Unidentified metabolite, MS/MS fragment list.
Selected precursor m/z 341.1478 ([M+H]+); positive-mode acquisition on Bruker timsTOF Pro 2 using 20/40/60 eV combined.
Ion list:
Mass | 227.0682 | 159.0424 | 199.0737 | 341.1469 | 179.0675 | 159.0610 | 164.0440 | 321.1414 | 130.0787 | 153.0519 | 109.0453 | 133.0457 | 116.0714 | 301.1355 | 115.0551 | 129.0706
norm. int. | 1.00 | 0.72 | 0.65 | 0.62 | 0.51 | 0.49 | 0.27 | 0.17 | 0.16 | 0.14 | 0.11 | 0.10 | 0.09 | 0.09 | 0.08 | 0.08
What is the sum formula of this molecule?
C17H19F3N2O2
Connectivity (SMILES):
CNC(=O)C1CN(C(=O)C2(Cc3ccc(C(F)(F)F)cc3)CC2)C1
